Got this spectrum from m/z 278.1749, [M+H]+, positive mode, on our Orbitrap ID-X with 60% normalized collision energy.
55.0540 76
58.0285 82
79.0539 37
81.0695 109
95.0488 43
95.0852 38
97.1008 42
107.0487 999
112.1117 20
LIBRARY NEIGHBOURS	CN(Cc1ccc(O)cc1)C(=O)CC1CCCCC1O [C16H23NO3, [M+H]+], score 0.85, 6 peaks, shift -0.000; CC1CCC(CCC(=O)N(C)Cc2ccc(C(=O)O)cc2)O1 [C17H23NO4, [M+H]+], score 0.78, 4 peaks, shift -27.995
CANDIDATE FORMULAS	C16H23NO3 (-0.6 ppm), C11H24ClN5O (+2.5 ppm), C13H24FNO4 (-4.7 ppm), C9H20FN7O2 (+5.0 ppm); 7 CHNOPSFCl formulas within 5 ppm
FORMULA	C16H23NO3
FRAGMENTS	107.0487 C7H7O+, 97.1008 C7H13+, 95.0852 C7H11+, 95.0488 C6H7O+, 81.0695 C6H9+, 79.0539 C6H7+, 58.0285 C2H4NO+, 55.0540 C4H7+
SMILES	CN(Cc1ccc(O)cc1)C(=O)CC1(O)CCCCC1
